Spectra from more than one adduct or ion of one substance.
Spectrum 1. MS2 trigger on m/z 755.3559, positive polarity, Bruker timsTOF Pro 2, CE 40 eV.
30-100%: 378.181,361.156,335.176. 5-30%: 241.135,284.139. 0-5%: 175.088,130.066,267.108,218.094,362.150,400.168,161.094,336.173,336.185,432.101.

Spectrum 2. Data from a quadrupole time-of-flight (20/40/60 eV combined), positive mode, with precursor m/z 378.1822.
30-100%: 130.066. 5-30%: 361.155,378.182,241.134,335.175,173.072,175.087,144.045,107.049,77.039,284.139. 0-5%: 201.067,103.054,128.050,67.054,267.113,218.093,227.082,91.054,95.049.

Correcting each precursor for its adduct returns 377.1743 from 755.3559 as [2M+H]+, 377.1749 from 378.1822 as [M+H]+.
{"formula": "C22H23N3O3", "fragments": "from the [2M+H]+ precursor, 378.181 C22H24N3O3+; 361.156 C22H21N2O3+; 335.176 C21H23N2O2+; 284.139 C16H18N3O2+; 241.135 C15H17N2O+", "smiles": "c1ccc2c(c1)c(C(N)=O)cn2CC(=O)NC1CC(COc2ccccc2)C1"}
